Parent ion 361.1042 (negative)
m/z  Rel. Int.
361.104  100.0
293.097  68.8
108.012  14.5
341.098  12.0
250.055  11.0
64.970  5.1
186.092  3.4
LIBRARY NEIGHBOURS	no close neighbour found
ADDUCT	[M-H]-
FORMULA	C15H20F2N2O4S
FRAGMENTS	341.098 C15H18FN2O4S-; 108.012 C2H6NO2S-; 64.970 HO2S-
NAME	3-[(3S)-3-(difluoromethoxy)pyrrolidine-1-carbonyl]-N-ethyl-4-methylbenzene-1-sulfonamide
SMILES	C1CN(C(=O)c2cc(S(=O)(=O)NCC)ccc2C)CC1OC(F)F
INSTRUMENT	Bruker timsTOF Pro 2
COLLISION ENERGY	20/40/60 eV combined
CCS	184.6
